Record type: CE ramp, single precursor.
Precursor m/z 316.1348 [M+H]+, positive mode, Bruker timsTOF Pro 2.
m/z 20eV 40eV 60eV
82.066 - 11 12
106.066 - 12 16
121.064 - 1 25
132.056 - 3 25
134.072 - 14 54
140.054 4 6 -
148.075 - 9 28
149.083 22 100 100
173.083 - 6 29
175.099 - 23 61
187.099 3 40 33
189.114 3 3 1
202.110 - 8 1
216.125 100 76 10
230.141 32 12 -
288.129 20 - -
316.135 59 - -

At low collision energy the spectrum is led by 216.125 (C11H14N5+); at high energy, 149.083 (C7H9N4+) takes over.
Identify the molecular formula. C14H17N7S
Assigned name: N-{2-methylimidazo[1,2-b]pyridazin-6-yl}-1-[(1,2,3-thiadiazol-4-yl)methyl]pyrrolidin-3-amine
What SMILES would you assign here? Cc1cn2nc(NC3CCN(Cc4csnn4)C3)ccc2n1
